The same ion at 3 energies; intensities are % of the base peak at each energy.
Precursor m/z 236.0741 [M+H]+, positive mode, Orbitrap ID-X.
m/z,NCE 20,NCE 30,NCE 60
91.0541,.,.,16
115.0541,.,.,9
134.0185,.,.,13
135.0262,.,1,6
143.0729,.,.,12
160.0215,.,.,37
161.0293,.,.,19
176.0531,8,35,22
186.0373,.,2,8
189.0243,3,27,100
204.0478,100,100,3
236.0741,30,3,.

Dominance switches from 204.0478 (C11H10NOS+) to 189.0243 (C10H7NOS+) across the collision energy range.
What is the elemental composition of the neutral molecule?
C12H13NO2S
Report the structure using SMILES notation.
COC(=O)c1sccc1-n1c(C)ccc1C
